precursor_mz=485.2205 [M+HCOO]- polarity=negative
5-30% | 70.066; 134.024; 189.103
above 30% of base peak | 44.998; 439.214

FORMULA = C24H29FN4O3
SMILES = C1CCN(C2CCN(Cc3ccc(F)cc3)C2=O)CCN1C(=O)Nc1ccc(OC)cc1
NAME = 4-{1-[(4-FLUOROPHENYL)METHYL]-2-OXOPYRROLIDIN-3-YL}-N-(4-METHOXYPHENYL)-1,4-DIAZEPANE-1-CARBOXAMIDE
INSTRUMENT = Orbitrap ID-X
COLLISION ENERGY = NCE 15/20/60 merged
